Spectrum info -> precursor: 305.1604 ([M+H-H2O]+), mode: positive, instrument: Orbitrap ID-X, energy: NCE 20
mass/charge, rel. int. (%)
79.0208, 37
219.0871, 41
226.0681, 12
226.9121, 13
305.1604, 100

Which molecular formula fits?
C15H22N4O4
Major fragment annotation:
219.0871 C10H11N4O2+
IHD?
7
Proposed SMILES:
Cc1[nH]c2cc(=O)[nH]n2c(=O)c1CCC(=O)NC(CO)C(C)C
